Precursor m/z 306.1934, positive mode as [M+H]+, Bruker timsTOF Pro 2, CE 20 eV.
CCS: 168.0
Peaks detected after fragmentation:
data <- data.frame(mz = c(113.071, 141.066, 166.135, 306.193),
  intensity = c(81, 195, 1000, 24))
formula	C15H23N5O2
smiles	Cc1cc(C2CCCN(C(=O)CN3CCCNC3=O)C2)[nH]n1
